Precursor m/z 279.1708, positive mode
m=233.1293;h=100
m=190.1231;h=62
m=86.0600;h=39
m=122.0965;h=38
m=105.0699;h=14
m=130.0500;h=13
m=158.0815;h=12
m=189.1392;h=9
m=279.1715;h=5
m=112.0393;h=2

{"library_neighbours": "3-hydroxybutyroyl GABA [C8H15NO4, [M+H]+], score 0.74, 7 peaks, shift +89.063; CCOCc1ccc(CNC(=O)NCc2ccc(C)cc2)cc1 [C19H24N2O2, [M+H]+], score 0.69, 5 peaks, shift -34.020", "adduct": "[M+H]+", "candidate_formulas": "C8H22N8OS (-0.7 ppm), C15H22N2O3 (+1.7 ppm), C13H27O4P (-4.2 ppm), C10H23ClN6O (+4.8 ppm), C14H27ClO3 (-4.8 ppm); 7 CHNOPSFCl formulas within 5 ppm", "formula": "C15H22N2O3", "fragments": "233.1293 C13H17N2O2+, 190.1231 C12H16NO+, 122.0965 C8H12N+, 105.0699 C8H9+, 86.0600 C4H8NO+", "class": "Carboxylic acids and derivatives / Amino acids, peptides, and analogues", "smiles": "CCOC(=O)NCCCC(=O)NCCc1ccccc1", "name": "santacruzamate A", "instrument": "Orbitrap ID-X", "collision_energy": "NCE 20"}
